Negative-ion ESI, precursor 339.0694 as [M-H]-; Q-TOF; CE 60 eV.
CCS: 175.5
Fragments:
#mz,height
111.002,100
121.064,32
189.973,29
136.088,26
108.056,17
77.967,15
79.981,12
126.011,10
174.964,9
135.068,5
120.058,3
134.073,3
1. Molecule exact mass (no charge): 340.0761
2. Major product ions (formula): 189.973 C6H5ClNO2S-; 136.088 C7H10N3-; 108.056 C5H6N3-
3. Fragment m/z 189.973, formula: C6H5ClNO2S-
4. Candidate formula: C14H17ClN4O2S
5. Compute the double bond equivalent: 8
6. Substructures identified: sulfonamide; benzene ring; piperidine; aryl chloride
7. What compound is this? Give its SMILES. Cc1nc(C2CCN(S(=O)(=O)c3ccc(Cl)cc3)CC2)n[nH]1
8. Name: 1-(4-chlorobenzenesulfonyl)-4-(5-methyl-1H-1,2,4-triazol-3-yl)piperidine
